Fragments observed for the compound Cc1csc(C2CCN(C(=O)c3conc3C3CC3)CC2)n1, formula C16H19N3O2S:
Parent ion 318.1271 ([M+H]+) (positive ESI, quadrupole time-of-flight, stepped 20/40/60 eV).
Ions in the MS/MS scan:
HIGH [30-100%]: 108.0447 [C6H6NO+]	136.0398 [C7H6NO2+]	183.0956 [C9H15N2S+]	318.1275 [C16H20N3O2S+] | MID [5-30%]: 68.0131 [C3H2NO+]	166.0691 [C9H12NS+]	181.0799 [C9H13N2S+]	209.0752 [C10H13N2OS+]
